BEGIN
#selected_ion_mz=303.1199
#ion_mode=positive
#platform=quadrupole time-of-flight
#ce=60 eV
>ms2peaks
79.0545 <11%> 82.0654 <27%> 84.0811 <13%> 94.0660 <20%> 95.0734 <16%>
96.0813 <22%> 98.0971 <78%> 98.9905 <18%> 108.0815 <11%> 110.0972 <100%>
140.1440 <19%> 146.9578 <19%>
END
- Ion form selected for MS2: [M+H]+
- Candidate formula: C13H22N2O2S2
- Give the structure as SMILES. CCCN1CCC(CNS(=O)(=O)c2cccs2)CC1
